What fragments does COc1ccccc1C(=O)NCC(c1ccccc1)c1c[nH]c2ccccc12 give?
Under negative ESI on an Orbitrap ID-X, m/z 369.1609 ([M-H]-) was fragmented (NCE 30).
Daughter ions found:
s [over 30%]:
41.998 150.055 205.088 220.075 369.158
m [5 to 30%]:
132.044 206.096
